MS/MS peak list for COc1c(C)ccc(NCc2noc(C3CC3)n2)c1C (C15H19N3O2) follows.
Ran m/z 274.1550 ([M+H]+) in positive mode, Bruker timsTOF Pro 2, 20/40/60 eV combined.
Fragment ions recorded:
164.1077 , 100 | 243.1372 , 70 | 259.1322 , 38 | 148.0768 , 31 | 134.0969 , 25 |
206.1294 , 22 | 190.0986 , 22 | 274.1556 , 18 | 147.0796 , 14 | 120.0793 , 13 |
119.0720 , 12 | 189.1018 , 12 | 162.0893 , 12 | 157.0763 , 11 | 158.0834 , 11 |
191.1053 , 11 | 91.0549 , 11 | 244.1352 , 10
CCS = 168.6
